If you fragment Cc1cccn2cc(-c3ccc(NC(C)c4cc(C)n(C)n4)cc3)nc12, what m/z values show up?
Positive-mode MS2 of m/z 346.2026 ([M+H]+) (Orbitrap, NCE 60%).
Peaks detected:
123.091:100 C7H11N2+
223.110:97 C14H13N3+
196.099:77 C13H12N2+
224.118:22 C14H14N3+
222.103:15 C14H12N3+
106.065:12 C7H8N+
208.099:9 C14H12N2+
82.065:6
67.041:5
195.092:5 C13H11N2+
42.034:5 C2H4N+
197.108:3 C13H13N2+
